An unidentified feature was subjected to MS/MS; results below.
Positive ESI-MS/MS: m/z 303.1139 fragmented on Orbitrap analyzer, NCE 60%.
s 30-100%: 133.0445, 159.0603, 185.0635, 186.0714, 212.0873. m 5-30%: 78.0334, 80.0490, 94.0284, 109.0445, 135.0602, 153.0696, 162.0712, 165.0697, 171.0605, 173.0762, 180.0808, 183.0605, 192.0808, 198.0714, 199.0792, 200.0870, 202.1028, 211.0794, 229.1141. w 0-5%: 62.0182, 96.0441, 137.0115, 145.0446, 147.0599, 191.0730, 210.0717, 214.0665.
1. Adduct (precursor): [M+H]+
2. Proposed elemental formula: C16H15FN2O3
3. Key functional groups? carboxylic acid; amide; benzene ring; pyridine; aryl fluoride
4. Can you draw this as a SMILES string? O=C(NCCCc1cccc(F)c1)c1ccnc(C(=O)O)c1
